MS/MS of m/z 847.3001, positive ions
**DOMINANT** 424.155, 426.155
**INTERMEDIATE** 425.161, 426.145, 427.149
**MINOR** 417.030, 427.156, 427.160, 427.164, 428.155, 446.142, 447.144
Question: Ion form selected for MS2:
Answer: [2M+H]+
Question: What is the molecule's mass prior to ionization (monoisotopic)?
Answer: 423.1462
Question: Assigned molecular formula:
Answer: C22H22ClN5O2
Question: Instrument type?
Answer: Bruker timsTOF Pro 2
Question: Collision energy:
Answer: 20 eV
